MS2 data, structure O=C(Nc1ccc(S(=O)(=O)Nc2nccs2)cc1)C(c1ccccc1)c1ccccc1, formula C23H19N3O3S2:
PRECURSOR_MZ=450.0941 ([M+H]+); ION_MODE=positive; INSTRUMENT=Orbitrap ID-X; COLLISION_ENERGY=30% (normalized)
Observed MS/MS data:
92.049 (6)(C6H6N+) 100.009 (4)(C3H4N2S+) 101.017 (8)(C3H5N2S+) 108.044 (22) 140.017 (24)(C6H6NOS+) 156.011 (100)(C6H6NO2S+) 167.086 (38)(C13H11+) 168.093 (3)(C13H12+) 211.076 (5) 286.123 (30)(C20H16NO+) 288.139 (3)(C20H18NO+) 350.085 (23)(C20H16NO3S+) 450.094 (5)(C23H20N3O3S2+)
